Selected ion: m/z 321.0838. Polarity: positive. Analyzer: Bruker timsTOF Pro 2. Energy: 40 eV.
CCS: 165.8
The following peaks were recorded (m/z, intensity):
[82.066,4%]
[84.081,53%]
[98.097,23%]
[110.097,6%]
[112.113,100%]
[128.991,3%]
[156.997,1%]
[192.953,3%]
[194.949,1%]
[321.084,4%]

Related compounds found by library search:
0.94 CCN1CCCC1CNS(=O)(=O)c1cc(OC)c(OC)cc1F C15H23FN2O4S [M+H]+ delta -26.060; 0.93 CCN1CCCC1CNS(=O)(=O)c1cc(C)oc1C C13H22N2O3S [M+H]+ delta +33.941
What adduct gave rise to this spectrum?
[M+H]+
What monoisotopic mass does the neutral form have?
320.0762
Give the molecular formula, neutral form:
C13H18ClFN2O2S
Fragment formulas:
112.113 C7H14N+, 110.097 C7H12N+, 98.097 C6H12N+, 84.081 C5H10N+, 82.066 C5H8N+
Structural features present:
tertiary amine; sulfonamide; benzene ring; pyrrolidine; aryl fluoride; aryl chloride
Candidate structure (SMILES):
CCN1CCCC1CNS(=O)(=O)c1cc(F)ccc1Cl
